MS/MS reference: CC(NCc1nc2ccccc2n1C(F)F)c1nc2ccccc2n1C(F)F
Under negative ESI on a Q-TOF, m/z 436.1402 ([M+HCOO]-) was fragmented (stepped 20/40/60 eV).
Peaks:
abundant (> 30 %): 195.073 [C10H9F2N2-]
less abundant (5–30 %): 155.060 [C10H7N2-]	175.068 [C10H8FN2-]
CCS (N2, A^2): 206.0
